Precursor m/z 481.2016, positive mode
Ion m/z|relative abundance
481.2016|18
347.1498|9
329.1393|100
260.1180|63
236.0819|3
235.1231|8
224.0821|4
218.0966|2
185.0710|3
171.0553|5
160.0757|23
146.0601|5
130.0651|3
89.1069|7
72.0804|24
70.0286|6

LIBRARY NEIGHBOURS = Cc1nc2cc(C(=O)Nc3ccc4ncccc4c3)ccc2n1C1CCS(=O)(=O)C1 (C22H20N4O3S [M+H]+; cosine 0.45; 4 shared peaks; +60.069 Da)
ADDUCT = [M+H]+
FORMULA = C24H28N6O3S
NAME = Sulfatinib
SMILES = Cc1cc2cc(Oc3ccnc(Nc4cccc(CS(=O)(=O)NCCN(C)C)c4)n3)ccc2[nH]1
INSTRUMENT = Orbitrap ID-X
COLLISION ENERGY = stepped or merged NCE 20/30/60
